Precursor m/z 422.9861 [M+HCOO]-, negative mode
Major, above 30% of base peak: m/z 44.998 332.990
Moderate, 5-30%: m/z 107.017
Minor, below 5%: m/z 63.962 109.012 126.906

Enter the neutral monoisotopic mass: 377.9877. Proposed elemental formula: C12H12FIN2O3. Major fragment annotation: 332.990 C11H11FIN2O-; 44.998 CHO2-. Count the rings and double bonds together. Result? 7. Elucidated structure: CC(=O)NCC1CN(c2ccc(I)c(F)c2)C(=O)O1. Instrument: Orbitrap ID-X. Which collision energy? 20% (normalized).
